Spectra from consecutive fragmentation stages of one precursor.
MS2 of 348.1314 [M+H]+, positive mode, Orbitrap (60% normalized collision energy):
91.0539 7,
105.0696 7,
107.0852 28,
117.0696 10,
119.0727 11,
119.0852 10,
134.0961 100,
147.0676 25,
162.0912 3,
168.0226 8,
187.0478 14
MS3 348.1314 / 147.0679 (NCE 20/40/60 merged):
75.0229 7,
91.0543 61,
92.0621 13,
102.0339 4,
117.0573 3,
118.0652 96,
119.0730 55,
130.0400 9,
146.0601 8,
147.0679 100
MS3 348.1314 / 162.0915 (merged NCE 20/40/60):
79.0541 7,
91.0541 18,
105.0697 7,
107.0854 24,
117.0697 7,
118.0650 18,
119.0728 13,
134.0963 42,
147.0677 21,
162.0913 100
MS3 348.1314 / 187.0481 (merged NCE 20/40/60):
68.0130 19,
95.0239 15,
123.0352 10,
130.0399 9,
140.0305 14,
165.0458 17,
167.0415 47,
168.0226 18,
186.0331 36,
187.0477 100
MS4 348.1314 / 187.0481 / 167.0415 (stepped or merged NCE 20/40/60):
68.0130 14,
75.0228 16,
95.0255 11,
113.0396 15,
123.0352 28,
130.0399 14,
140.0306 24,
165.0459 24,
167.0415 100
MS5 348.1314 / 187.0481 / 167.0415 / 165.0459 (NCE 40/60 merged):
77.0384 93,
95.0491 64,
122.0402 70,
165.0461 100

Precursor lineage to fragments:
C18H17F3N3O+, minus C9H8F3N2 gives C9H9NO+
C18H17F3N3O+, minus C8H5F3N2 gives C10H12NO+
C18H17F3N3O+, minus C10H11NO gives C8H6F3N2+, minus FH gives C8H5F2N2+
Question: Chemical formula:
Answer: C18H16F3N3O
Question: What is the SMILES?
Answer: C(C(=O)Nc1cc(C)cc(C)c1)n1c(C(F)(F)F)nc2ccccc21
